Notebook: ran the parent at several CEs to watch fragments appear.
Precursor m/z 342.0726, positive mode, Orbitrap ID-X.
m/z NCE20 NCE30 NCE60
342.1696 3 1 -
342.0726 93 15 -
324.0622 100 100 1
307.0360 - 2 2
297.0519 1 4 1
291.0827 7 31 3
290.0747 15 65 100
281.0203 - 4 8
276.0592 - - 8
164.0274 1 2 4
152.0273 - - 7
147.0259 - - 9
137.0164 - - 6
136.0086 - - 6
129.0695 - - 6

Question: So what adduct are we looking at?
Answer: [M+H]+
Question: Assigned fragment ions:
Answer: 324.0622 C17H14N3S2+
Question: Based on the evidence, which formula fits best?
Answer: C17H15N3OS2
Question: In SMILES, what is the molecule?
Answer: s1c(C(C)(O)CNc2nc3cnccc3s2)cc2ccccc12
